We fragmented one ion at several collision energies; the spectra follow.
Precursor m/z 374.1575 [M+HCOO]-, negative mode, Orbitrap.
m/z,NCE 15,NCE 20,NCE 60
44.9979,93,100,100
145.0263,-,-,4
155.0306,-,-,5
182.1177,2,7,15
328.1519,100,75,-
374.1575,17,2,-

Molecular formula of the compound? C17H22F3NO2
Predicted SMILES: O=C(CC1CCCCC1)NCC(O)c1ccc(C(F)(F)F)cc1
